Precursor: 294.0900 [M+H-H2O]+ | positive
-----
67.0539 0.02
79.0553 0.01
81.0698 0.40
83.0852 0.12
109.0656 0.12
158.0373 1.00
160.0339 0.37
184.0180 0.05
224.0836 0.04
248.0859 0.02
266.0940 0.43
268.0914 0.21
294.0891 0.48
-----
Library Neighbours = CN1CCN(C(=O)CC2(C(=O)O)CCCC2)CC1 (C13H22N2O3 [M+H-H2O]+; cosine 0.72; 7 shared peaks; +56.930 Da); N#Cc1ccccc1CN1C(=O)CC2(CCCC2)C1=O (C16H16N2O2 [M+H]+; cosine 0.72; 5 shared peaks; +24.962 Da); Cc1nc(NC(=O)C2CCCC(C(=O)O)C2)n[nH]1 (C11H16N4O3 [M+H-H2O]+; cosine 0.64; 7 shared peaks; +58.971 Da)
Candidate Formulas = C16H14ClN5 (-1.6 ppm), C15H18ClNO4 (+2.7 ppm), C10H18ClF4NO3 (+6.9 ppm), C15H19Cl2N3 (-7.4 ppm), C16H13N3O4 (+8.6 ppm); 49 CHNOPSFCl formulas within 10 ppm
Formula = C15H18ClNO4
Fragments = 266.0940 C14H17ClNO2+; 158.0373 C7H9ClNO+; 81.0698 C6H9+
Neutral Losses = CO (carbon monoxide) to 266.0940
Smiles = COc1ccc(Cl)cc1NC(=O)CC1(C(=O)O)CCCC1
Instrument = Bruker timsTOF Pro 2
Collision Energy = 20 eV
Ccs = 169.6
